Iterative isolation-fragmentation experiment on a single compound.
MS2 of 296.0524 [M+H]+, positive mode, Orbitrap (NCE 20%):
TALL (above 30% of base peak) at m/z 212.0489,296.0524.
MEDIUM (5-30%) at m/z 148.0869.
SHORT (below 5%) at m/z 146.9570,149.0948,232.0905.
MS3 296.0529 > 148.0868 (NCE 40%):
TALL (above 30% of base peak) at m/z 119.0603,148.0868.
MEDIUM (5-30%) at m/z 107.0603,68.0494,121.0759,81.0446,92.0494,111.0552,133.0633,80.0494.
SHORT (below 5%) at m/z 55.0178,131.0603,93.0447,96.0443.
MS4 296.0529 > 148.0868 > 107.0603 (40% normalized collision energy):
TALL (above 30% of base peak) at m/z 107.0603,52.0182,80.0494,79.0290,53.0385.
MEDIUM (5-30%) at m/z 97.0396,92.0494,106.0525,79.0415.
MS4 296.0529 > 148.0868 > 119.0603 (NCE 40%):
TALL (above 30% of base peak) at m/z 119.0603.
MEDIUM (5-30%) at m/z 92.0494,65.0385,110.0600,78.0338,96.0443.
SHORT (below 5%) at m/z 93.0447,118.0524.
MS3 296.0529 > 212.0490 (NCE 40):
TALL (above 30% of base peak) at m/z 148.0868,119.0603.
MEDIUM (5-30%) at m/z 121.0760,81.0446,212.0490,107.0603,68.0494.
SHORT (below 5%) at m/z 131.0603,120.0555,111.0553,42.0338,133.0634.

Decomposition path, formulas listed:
C12H14N3O2S2+ -(C4H4O2S2)-> C8H10N3+ -(C2H3N)-> C6H7N2+
C12H14N3O2S2+ -(C4H4O2S2)-> C8H10N3+ -(CH3N)-> C7H7N2+
C12H14N3O2S2+ -(C4H4S)-> C8H10N3O2S+
Formula: C12H13N3O2S2. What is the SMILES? O=S(=O)(c1cccs1)N1CCC(c2cnccn2)C1.
